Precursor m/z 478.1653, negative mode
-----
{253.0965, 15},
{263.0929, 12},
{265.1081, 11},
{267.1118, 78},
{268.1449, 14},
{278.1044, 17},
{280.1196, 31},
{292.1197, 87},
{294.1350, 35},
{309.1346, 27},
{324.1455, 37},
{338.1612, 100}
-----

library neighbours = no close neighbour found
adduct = [M-H]-
formula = C25H26ClN5O3
rdbe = 15
groups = alcohol; aniline nitrogen; benzene ring; pyridine; morpholine; imidazole; aryl chloride
smiles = O1CCN(c2cc(C)c3nc(-c4c(NCC(O)c5cccc(Cl)c5)cc[nH]c4=O)[nH]c3c2)CC1
instrument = Orbitrap ID-X
collision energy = NCE 60%
